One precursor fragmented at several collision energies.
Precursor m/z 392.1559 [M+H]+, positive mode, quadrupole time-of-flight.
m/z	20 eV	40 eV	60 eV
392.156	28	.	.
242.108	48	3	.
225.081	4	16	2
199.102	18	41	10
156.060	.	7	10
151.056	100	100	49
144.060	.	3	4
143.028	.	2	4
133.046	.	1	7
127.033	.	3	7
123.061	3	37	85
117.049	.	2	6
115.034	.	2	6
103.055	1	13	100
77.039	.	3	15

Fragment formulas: 151.056 C9H8FO+, 123.061 C8H8F+, 77.039 C6H5+
What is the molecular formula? C18H22FN5O2S
Identify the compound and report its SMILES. CCc1nsc(N2CCN(C(=O)NC3CCOc4ccc(F)cc43)CC2)n1
Can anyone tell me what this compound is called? 4-(3-ethyl-1,2,4-thiadiazol-5-yl)-N-(6-fluoro-3,4-dihydro-2H-1-benzopyran-4-yl)piperazine-1-carboxamide
